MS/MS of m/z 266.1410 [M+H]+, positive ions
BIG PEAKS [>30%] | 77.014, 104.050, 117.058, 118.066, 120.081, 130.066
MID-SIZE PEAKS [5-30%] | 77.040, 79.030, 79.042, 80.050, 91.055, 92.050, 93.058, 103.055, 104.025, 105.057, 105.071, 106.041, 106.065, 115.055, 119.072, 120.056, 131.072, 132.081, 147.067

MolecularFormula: C15H15N5
Identify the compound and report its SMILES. c1ncc(C#N)nc1N1CCCC(c2ccncc2)C1
Which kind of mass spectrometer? Bruker timsTOF Pro 2
Energy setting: 60 eV
